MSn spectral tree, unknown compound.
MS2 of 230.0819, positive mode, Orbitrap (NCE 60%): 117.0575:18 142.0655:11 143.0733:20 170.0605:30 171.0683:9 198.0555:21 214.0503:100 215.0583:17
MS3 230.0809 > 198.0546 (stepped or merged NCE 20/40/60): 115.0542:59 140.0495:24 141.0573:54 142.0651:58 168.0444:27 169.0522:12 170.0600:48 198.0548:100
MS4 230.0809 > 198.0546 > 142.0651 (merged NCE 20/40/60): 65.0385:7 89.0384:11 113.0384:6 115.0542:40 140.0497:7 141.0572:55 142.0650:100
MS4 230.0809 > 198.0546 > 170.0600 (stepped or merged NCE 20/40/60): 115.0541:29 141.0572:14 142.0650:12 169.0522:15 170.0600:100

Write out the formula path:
C13H12NO3+ -(CH4O)-> C12H8NO2+ -(C2O2)-> C10H8N+
C13H12NO3+ -(CH4O)-> C12H8NO2+ -(CO)-> C11H8NO+
ADDUCT	[M+H]+
FORMULA	C13H11NO3
SMILES	COc1ccc(C(=O)O)cc1-c1ccccn1
NAME	4-methoxy-3-(pyridin-2-yl)benzoic acid
